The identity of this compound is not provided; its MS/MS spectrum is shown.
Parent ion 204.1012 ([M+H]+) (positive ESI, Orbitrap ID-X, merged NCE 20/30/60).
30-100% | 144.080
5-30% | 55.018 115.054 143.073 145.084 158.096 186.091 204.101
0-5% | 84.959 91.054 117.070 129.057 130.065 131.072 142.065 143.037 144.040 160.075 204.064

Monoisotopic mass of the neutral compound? 203.0946. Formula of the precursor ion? C12H14NO2+. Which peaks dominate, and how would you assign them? 144.080 C10H10N+, 143.073 C10H9N+, 55.018 C3H3O+. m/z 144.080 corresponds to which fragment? C10H10N+. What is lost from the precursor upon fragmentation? C2H4O2 (acetic acid) to 144.080. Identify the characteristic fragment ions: 130.065 = indolylmethyl (quinolinium). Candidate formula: C12H13NO2. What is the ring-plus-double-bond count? 7. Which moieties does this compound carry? carboxylic acid, benzene ring, indole. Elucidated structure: Cc1cccc2c(CCC(=O)O)c[nH]c12. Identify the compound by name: 3-(7-methyl-1h-indol-3-yl)propanoic acid.
